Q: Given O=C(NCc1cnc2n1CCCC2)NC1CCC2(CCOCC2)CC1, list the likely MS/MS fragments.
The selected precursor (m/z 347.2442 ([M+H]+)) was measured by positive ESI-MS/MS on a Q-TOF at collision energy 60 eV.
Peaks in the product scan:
strong (>30%): 178.0983 135.0923
medium (5-30%): 123.0925
weak (<5%): 136.0516 152.1189 107.0612 120.0689
Collision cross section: 197.8
